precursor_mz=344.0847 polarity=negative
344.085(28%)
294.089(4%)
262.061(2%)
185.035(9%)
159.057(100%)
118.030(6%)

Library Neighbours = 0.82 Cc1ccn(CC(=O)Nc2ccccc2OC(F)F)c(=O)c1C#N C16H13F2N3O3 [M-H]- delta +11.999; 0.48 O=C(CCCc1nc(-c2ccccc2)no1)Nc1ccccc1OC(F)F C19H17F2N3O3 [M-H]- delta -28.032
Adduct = [M-H]-
Formula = C17H13F2N3O3
Smiles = O=C(Cc1n[nH]c(=O)c2ccccc12)Nc1ccccc1OC(F)F
Instrument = Bruker timsTOF Pro 2
Collision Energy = 20 eV
Ccs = 173.7
